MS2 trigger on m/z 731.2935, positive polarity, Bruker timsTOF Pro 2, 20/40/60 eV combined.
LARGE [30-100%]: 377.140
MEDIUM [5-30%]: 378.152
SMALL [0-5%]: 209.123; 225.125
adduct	[2M+Na]+
formula	C19H22N4OS
fragments	377.140 C19H22N4NaOS+
smiles	Cc1ncsc1CN(C)CC1CCN(C(=O)c2ccc(C#N)cc2)C1
